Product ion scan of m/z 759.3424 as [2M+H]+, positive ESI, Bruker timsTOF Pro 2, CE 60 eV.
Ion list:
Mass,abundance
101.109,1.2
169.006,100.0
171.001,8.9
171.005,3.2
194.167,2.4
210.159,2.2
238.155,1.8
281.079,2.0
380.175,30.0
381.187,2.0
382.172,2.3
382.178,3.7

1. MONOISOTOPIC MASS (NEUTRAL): 379.1663
2. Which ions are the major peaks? 169.006 C8H6ClO2+
3. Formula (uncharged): C19H26ClN3O3
4. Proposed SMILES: COc1cc(Cl)ccc1C(=O)N1CCC(C(=O)N2CCN(C)CC2)CC1
